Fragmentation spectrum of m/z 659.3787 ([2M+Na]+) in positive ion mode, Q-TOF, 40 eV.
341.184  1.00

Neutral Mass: 318.1943
Formula: C18H26N2O3
Fragments: 341.184 C18H26N2NaO3+
